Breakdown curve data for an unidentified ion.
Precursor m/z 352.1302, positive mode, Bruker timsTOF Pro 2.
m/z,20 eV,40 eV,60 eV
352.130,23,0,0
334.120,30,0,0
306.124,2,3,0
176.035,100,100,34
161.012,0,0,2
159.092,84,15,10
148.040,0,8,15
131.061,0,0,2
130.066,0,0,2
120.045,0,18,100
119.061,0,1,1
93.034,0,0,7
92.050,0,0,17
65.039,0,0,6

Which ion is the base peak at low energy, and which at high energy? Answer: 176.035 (C9H6NO3+) and 120.045 (C7H6NO+), respectively.
Selected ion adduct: [M+H]+
What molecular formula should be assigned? C19H17N3O4
Predicted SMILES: N1(c2ccccc2NC(=O)c2cccc3c2oc(=O)n3C)CCCC1=O
Chemical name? 3-methyl-2-oxo-N-[2-(2-oxopyrrolidin-1-yl)phenyl]-2,3-dihydro-1,3-benzoxazole-7-carboxamide
